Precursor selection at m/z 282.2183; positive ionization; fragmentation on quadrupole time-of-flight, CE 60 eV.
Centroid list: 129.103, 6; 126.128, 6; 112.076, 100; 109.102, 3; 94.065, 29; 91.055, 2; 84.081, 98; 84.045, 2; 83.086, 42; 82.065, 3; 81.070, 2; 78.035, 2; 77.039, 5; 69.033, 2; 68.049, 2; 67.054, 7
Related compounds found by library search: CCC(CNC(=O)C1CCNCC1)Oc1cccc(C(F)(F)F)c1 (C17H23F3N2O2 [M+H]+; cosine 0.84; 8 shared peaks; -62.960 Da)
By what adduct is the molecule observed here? [M+H]+
What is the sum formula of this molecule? C15H27N3O2
Formula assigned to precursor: C15H28N3O2+
Fragment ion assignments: 112.076 C6H10NO+; 94.065 C6H8N+; 84.081 C5H10N+; 83.086 C6H11+; 67.054 C5H7+
Diagnostic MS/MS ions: 84.081 = tetrahydropyridinium (piperidine type)
Which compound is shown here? 1-(2-amino-3-cyclohexylpropanoyl)piperidine-4-carboxamide
Suggested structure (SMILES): NC(=O)C1CCN(C(=O)C(N)CC2CCCCC2)CC1
